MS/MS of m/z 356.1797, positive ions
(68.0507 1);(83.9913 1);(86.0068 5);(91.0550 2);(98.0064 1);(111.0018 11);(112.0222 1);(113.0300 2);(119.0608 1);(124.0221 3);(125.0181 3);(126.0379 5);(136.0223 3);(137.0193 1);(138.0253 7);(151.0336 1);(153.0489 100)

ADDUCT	[M+H]+
CANDIDATE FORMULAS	C12H27ClFN7S (+0.9 ppm), C20H25N3OS (+1.7 ppm), C17H23F6N (-2.9 ppm), C12H29N5O3S2 (+3.5 ppm); 47 CHNOPSFCl formulas within 10 ppm
FORMULA	C20H25N3OS
FRAGMENTS	153.0489 C7H9N2S+; 138.0253 C6H6N2S+; 126.0379 C6H8NS+; 111.0018 C4H3N2S+; 86.0068 C3H4NS+
DIAGNOSTIC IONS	91.0550 = benzyl/tropylium
SMILES	O=C(NC1CCC(c2ccccc2)CC1)C1CCCN1c1nccs1
INSTRUMENT	Bruker timsTOF Pro 2
COLLISION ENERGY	60 eV
CCS	191.3
